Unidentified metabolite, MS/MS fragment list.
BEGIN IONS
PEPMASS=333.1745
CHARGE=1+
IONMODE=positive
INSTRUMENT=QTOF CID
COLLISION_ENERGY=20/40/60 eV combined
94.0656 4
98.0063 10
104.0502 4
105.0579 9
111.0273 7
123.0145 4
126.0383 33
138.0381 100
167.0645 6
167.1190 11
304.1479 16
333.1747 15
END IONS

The [M+H]+ assignment implies a neutral mass of 333.1745 - 1.0073 = 332.1672 Da.
Taking C17H24N4OS from the 36 candidates at 10 ppm (+0.4 ppm error, RDBE 8).
Taking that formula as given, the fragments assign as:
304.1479 C16H22N3OS+, loss of CH3N
167.1190 C9H15N2O+, loss of C8H10N2S
167.0645 C8H11N2S+, loss of C9H14N2O
138.0381 C7H8NS+, loss of C10H17N3O
126.0383 C6H8NS+, loss of C11H17N3O
105.0579 C7H7N+, loss of C10H18N3OS
98.0063 C4H4NS+, loss of C13H21N3O
For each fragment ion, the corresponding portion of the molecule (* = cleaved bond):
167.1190 *C1CCOC1c1ccnn1CC
167.0645 *CNCc1cnc(C2CC2)s1
138.0381 *Cc1cnc(C2CC2)s1
126.0383 *c1cnc(C2CC2)s1
Annotation: CCn1nccc1C1OCCC1CNCc1cnc(C2CC2)s1, C17H24N4OS
